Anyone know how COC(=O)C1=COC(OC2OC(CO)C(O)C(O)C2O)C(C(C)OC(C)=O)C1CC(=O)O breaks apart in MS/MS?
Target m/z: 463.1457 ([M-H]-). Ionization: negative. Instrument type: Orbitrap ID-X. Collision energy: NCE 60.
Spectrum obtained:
- Large, > 30 %: 59.013 [C2H3O2-]
- Medium, 5–30 %: 139.003 [C6H3O4-] / 127.040 [C6H7O3-] / 101.024 [C4H5O3-] / 95.050 [C6H7O-] / 71.014 [C3H3O2-]
